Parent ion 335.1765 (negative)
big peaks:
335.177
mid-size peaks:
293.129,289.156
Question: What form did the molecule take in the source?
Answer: [M-H]-
Question: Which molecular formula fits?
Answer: C21H24N2O2
Question: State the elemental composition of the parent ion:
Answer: C21H23N2O2-
Question: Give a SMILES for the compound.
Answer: c1(OC(C)C)cccc(CN(C)C(=O)Cc2c[nH]c3ccccc23)c1
Question: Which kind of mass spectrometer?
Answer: Orbitrap ID-X
Question: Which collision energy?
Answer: 20% (normalized)
